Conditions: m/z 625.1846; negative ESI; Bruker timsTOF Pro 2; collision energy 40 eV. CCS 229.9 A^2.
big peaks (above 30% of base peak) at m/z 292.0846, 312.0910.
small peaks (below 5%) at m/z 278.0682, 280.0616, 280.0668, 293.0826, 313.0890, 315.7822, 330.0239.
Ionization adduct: [2M-H]-
Give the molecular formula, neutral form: C15H12FN5O2
Report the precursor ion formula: C30H23F2N10O4-
Which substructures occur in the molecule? amide, methoxy, benzene ring, pyridine, aryl fluoride
Output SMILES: COc1ncccc1C(=O)Nc1cc(-c2nc[nH]n2)ccc1F
What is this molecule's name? N-[2-fluoro-5-(1H-1,2,4-triazol-3-yl)phenyl]-2-methoxypyridine-3-carboxamide
